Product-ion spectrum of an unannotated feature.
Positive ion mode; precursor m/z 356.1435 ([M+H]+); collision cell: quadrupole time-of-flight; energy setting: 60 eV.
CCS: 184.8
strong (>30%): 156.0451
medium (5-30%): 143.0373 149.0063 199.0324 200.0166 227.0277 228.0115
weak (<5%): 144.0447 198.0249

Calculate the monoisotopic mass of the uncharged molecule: 355.1354
PRECURSOR_FORMULA: C19H22N3O2S+
Propose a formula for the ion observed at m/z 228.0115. C12H6NO2S+
Give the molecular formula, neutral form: C19H21N3O2S
Annotation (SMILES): CC(C)N1CCN(C(=O)c2csc(-c3cc4ccccc4o3)n2)CC1
